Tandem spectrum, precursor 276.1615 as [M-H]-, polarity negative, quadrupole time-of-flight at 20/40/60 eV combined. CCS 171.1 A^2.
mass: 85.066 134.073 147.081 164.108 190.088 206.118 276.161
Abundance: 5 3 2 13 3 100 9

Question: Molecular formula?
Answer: C16H23NO3
Question: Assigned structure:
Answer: Cc1cc(CCNC(=O)CC2(O)CCC2)cc(C)c1O
